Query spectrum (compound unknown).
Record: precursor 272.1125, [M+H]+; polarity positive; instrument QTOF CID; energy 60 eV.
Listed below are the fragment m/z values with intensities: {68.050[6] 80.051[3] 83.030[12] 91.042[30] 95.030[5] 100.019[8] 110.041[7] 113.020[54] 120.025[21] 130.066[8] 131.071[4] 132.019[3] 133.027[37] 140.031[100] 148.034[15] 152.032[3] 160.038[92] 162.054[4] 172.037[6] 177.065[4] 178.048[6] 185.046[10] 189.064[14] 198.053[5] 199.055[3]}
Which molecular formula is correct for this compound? C11H12F3N5
Annotation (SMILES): n1nc(CCNc2ncc(C(F)(F)F)cc2C)c[nH]1
